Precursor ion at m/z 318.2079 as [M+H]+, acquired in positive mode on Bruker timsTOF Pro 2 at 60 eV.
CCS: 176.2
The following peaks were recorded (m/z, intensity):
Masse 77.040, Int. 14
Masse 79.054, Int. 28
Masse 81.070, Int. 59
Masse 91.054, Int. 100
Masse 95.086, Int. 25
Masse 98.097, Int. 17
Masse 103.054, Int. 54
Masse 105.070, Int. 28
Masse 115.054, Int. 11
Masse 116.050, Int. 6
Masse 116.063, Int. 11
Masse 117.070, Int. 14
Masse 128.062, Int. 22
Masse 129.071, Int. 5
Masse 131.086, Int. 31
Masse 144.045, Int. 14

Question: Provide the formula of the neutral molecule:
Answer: C19H27NO3
Question: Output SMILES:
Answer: O=C(CC1(O)CCCCC1)NC1(c2ccccc2)CCOCC1
